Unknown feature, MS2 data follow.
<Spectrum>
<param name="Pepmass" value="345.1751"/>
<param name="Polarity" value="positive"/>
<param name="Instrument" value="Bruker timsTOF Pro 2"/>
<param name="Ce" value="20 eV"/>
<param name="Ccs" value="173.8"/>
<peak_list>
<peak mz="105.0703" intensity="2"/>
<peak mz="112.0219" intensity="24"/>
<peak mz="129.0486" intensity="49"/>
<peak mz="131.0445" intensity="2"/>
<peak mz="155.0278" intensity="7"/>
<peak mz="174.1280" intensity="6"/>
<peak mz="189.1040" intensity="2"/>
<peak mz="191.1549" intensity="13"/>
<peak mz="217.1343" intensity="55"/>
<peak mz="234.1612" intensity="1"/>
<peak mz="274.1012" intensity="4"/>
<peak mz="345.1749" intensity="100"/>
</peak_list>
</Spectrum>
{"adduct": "[M+H]+", "formula": "C18H24N4OS", "smiles": "CC(NC(=O)NCc1cccc(CN2CCCC2)c1)c1nccs1"}
